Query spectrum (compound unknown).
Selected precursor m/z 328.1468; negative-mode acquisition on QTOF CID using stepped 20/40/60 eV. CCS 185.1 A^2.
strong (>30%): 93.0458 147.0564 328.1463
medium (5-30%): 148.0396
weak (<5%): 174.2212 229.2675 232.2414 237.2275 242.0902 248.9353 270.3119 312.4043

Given [M-H]-, one obtains M = 328.1468 + 1.0073 = 329.1541 Da.
Taking C18H20FN3O2 from the 40 candidates at 10 ppm (+0.4 ppm error, RDBE 10).
Fragment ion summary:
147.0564 C8H7N2O-, loss of C10H12FNO
93.0458 C5H5N2-, loss of C13H14FNO2
ID: CC(C)(C(=O)NCCC(=O)Nc1ccncc1)c1ccc(F)cc1  FORMULA: C18H20FN3O2
